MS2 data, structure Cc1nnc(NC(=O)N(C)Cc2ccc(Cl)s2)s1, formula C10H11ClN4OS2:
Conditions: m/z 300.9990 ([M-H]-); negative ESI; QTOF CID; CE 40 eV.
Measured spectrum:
90.035  26 | 96.003  107 <C5H4S-> | 97.011  116 <C5H5S-> | 107.991  95 <C5H2NS-> | 123.015  104 <C6H5NS-> | 124.022  999 <C6H6NS-> | 135.002  67 | 149.017  62 <C7H5N2S-> | 192.024  69 | 228.000  23
Ion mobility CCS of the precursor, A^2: 178.1
